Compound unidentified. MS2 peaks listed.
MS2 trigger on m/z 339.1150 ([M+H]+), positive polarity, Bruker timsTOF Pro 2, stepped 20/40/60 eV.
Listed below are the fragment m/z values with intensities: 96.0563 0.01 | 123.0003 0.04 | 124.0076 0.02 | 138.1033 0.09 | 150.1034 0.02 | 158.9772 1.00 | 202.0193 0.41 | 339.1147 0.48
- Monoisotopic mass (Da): 338.1065
- Fragmentation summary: 202.0193 C9H10Cl2N+; 158.9772 C7H5Cl2+; 138.1033 C7H12N3+; 123.0003 C7H4Cl+
- How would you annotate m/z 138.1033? C7H12N3+
- Give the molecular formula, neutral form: C16H20Cl2N4
- Which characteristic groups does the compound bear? tertiary amine, benzene ring, aryl chloride
- SMILES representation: CN(Cc1cc(Cl)cc(Cl)c1)Cc1nnc2n1CCCCC2
